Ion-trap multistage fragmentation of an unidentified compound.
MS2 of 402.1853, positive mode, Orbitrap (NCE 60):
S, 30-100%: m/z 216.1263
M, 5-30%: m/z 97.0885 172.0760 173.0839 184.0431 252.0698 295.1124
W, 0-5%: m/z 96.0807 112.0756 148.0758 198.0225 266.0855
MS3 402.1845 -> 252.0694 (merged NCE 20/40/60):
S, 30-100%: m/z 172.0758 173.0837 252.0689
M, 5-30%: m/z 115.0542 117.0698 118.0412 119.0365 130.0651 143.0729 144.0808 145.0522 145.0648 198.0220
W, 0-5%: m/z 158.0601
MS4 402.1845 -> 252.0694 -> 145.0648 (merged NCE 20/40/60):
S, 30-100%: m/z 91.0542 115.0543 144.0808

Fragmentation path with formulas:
C21H28N3O3S+ -(C9H14N2)-> C12H14NO3S+ -(C2H5NO2S)-> C10H9O+
Q: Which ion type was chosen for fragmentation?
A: [M+H]+
Q: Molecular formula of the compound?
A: C21H27N3O3S
Q: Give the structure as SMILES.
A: Cc1cccc(CCN2CCC(C(=O)c3ccc(NS(C)(=O)=O)cc3)CC2)n1
Q: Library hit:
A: N-[4-[1-[2-(6-methylpyridin-2-yl)ethyl]piperidine-4-carbonyl]phenyl]methanesulfonamide
